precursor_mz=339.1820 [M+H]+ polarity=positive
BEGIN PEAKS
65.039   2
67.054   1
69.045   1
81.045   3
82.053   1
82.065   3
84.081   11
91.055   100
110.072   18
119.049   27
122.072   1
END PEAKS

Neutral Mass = 338.1743
Candidate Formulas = C19H22N4O2 (+1.3 ppm), C13H28Cl2N6 (-1.6 ppm), C14H23ClN8 (+3.9 ppm), C18H27ClN2O2 (-4.1 ppm), C16H26N4O2S (-8.6 ppm); 39 CHNOPSFCl formulas within 10 ppm
Formula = C19H22N4O2
Fragments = 119.049 C8H7O+, 110.072 C5H8N3+, 91.055 C7H7+, 84.081 C5H10N+, 82.065 C5H8N+, 81.045 C4H5N2+
Diagnostic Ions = 91.055 = benzyl/tropylium, 84.081 = tetrahydropyridinium (piperidine type)
Groups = amide; benzene ring; piperidine
Smiles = CN(c1cccnn1)C1CCN(C(=O)C2Cc3ccccc3O2)CC1
Name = N-[1-(2,3-dihydro-1-benzofuran-2-carbonyl)piperidin-4-yl]-N-methylpyridazin-3-amine
Instrument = Bruker timsTOF Pro 2
Collision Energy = 60 eV
Ccs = 174.5
